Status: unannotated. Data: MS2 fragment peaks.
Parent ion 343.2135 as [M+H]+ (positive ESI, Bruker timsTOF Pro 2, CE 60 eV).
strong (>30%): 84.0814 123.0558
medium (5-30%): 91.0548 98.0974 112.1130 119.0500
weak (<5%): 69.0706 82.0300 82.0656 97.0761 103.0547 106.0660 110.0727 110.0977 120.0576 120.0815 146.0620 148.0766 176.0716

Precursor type [M+H]+; M(neutral) = 343.2135 - 1.0073 = 342.2062 Da.
Neutral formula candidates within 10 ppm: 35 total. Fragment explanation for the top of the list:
C16H27FN4O3 -1.4 ppm, 98%
C19H26N4O2 +1.9 ppm, 100%
C17H31N2O3P -2.9 ppm, 98%
C14H27ClN8 +4.4 ppm, 99%
C12H23FN10O +6.4 ppm, 100%
C12H23FN10O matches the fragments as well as C19H26N4O2; still, the formula is C19H26N4O2 (+1.9 ppm, RDBE 9).
Fragments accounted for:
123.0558 C6H7N2O+, loss of C13H20N2O
119.0500 C8H7O+, loss of C11H20N4O
112.1130 C7H14N+, loss of C12H13N3O2
110.0727 C5H8N3+, loss of C14H19NO2
98.0974 C6H12N+, loss of C13H15N3O2
91.0548 C7H7+, loss of C12H20N4O2
84.0814 C5H10N+, loss of C14H17N3O2
Rough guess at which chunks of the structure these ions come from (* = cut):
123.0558 *C(=O)c1cn(C)nc1C
119.0500 *CCOc1ccc(*)cc1
112.1130 *CCN1CCC(C)C1
98.0974 *CN1CCC(C)C1
Output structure Cc1nn(C)cc1C(=O)Nc1ccc(OCCN2CCC(C)C2)cc1, formula C19H26N4O2.
